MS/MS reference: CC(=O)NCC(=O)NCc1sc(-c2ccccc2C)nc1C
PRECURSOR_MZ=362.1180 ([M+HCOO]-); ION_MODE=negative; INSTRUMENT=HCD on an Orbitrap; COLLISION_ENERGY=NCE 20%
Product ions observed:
44.998 ; intensité 9,
115.051 ; intensité 4,
274.101 ; intensité 6,
316.111 ; intensité 100
